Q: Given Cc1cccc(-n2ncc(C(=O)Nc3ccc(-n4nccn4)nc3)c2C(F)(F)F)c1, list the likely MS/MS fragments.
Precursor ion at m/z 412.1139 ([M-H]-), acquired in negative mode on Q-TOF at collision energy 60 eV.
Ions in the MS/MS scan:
68.9950, 5 CF3-;
88.0002, 8;
92.9953, 3;
106.0657, 41;
131.0619, 6;
155.0612, 100 C10H7N2-;
178.0468, 9;
198.0527, 5;
225.0646, 7 C11H8F3N2-
Ion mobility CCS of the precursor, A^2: 201.1
